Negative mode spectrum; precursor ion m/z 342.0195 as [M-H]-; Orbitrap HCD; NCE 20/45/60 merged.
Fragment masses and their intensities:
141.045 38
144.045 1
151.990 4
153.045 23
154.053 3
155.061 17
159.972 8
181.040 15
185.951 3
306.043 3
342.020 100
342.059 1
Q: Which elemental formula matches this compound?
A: C17H11Cl2N3O
Q: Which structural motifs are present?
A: amide; nitrile; benzene ring; indole; aryl chloride
Q: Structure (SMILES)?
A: N#Cc1cn(CC(=O)Nc2cccc(Cl)c2Cl)c2ccccc12
